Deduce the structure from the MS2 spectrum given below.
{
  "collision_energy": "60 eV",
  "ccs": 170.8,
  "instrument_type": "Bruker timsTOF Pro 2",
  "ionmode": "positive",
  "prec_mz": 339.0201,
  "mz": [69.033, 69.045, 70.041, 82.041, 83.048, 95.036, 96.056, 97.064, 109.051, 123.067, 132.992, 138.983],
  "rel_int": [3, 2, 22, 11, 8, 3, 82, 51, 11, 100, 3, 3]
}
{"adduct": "[M+H]+", "formula": "C10H9F3N4O2S2", "smiles": "O=S(=O)(c1ccc(C(F)(F)F)s1)N1CCn2cnnc2C1"}
